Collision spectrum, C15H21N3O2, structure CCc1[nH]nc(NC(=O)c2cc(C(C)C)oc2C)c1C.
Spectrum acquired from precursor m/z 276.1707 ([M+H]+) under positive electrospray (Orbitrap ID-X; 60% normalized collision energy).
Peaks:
strong (>30%): 151.0749 140.1066 138.0909 124.0501 86.0596 83.0488 69.0331 43.0177
medium (5-30%): 152.0815 109.0756 98.0596 81.0695 79.0538 72.0804 55.0540
